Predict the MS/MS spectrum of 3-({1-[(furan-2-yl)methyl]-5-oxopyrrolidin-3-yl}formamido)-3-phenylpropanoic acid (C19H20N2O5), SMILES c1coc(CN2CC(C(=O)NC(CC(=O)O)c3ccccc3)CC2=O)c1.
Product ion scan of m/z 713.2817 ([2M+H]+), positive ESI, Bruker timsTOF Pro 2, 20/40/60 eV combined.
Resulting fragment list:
ProductMz    height       ion
-----------------------------
  81.0339        53    C5H5O+
 131.0485         7    C9H7O+
 141.0685         7
 289.1184        52 C15H17N2O4+
 357.1446       100 C19H21N2O5+
